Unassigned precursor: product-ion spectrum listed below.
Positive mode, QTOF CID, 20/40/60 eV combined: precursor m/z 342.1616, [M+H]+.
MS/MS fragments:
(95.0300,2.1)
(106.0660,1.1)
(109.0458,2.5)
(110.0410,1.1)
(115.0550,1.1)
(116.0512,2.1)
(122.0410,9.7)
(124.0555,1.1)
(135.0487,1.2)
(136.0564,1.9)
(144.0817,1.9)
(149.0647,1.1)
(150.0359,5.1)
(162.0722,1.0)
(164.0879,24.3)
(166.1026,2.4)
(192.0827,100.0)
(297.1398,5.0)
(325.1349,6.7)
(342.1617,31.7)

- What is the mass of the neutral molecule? 341.1540
- Ion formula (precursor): C19H21FN3O2+
- Main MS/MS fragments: 325.1349 C19H18FN2O2+; 297.1398 C18H18FN2O+; 192.0827 C11H11FNO+; 164.0879 C10H11FN+; 150.0359 C8H5FNO+; 122.0410 C7H5FN+
- Fragment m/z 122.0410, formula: C7H5FN+
- Precursor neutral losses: H3N (ammonia) to 325.1349, CH3NO (formamide (or NH3 + CO)) to 297.1398
- Any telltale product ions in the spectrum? 109.0458 = fluorobenzyl
- Formula: C19H20FN3O2
- Compute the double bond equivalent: 11
- Can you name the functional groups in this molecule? amide; aniline nitrogen; benzene ring; pyrrolidine; aryl fluoride
- What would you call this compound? N-[4-(carbamoylmethyl)phenyl]-3-fluoro-4-(pyrrolidin-1-yl)benzamide
- Connectivity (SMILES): NC(=O)Cc1ccc(NC(=O)c2ccc(N3CCCC3)c(F)c2)cc1
